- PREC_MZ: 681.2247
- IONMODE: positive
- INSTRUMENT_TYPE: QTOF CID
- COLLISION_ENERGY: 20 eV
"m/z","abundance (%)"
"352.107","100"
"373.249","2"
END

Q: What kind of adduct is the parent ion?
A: [2M+Na]+
Q: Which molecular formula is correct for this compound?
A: C17H16FN3O3
